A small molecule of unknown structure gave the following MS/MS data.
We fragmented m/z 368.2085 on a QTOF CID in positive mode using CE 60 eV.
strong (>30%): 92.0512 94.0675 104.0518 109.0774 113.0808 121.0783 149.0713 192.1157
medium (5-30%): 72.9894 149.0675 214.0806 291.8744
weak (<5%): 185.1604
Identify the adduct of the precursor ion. [M+H]+
What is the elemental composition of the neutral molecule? C20H25N5O2
Structure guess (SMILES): Cc1ccc(NC(=O)C2CCN(C(=O)C3CCn4cncc4C3)CC2)nc1
What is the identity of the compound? 1-{5H,6H,7H,8H-imidazo[1,5-a]pyridine-7-carbonyl}-N-(5-methylpyridin-2-yl)piperidine-4-carboxamide
